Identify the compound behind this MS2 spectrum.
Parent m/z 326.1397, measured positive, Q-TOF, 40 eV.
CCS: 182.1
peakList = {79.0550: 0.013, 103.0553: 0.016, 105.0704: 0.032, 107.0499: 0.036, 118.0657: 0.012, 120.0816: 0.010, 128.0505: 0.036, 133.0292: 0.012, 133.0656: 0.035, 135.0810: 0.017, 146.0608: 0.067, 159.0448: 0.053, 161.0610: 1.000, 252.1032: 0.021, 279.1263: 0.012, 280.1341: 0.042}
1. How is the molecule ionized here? [M+H]+
2. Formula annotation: C19H19NO4
3. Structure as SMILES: CC1Cc2cc(C(=O)Nc3cccc(C(C)C(=O)O)c3)ccc2O1
4. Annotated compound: 2-[3-(2-methyl-2,3-dihydro-1-benzofuran-5-amido)phenyl]propanoic acid
